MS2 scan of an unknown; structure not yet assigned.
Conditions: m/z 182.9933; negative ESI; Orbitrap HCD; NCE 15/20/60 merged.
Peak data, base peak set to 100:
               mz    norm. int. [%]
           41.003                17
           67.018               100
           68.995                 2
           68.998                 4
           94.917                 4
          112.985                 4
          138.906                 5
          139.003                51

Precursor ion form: [M-H]-. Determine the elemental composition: C7H4O6. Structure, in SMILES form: O=C(O)c1cc(=O)cc(C(=O)O)o1. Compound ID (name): Chelidonic acid. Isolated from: Chelidonium majus.
